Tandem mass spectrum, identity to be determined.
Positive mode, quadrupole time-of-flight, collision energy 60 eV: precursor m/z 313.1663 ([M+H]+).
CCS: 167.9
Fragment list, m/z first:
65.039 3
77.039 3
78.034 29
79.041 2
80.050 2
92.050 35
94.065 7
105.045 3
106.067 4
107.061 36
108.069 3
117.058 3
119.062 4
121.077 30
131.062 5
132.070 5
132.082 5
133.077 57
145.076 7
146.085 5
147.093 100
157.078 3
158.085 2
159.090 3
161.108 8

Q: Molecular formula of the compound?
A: C17H20N4O2
Q: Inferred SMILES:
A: Cc1cccc(NCC2CCN(c3cccc(C(=O)O)n3)C2)n1
